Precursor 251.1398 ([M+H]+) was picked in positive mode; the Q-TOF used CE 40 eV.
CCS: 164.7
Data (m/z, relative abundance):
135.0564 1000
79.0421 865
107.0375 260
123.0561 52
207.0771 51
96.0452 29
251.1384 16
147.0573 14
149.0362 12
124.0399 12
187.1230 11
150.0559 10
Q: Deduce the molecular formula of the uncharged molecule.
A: C13H18N2O3
Q: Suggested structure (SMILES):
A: O=C(O)C(CC)(CC)CNC(=O)c1ccncc1
